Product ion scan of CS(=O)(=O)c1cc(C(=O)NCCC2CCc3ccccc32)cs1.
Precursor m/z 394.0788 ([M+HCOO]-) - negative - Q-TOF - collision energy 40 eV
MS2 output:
{"MZ": [78.985, 80.980, 160.974, 348.072],
 "RelativeIntensity": [7, 100, 13, 2],
 "assignment": ["CH3O2S-", "C4HS-", "C5H5O2S2-", "C17H18NO3S2-"]}
Ion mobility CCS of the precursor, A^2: 194.2
